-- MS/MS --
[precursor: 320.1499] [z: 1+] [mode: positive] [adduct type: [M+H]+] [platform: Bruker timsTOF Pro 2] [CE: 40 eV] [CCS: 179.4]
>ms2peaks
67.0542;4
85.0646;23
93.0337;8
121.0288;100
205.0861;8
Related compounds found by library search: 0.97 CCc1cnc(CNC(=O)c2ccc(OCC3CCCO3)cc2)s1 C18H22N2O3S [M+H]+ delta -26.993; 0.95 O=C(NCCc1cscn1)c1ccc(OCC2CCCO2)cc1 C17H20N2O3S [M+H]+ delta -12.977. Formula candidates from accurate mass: C17H21NO5 (+2.0 ppm), C14H25NO5S (-8.5 ppm), C10H21F4N5S (-8.6 ppm); 34 CHNOPSFCl formulas within 10 ppm. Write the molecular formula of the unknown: C17H21NO5. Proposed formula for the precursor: C17H22NO5+. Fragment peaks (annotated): 205.0861 C12H13O3+; 121.0288 C7H5O2+; 93.0337 C6H5O+; 85.0646 C5H9O+; 67.0542 C5H7+. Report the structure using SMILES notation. O=C(O)C1CCCN1C(=O)c1ccc(OCC2CCCO2)cc1.
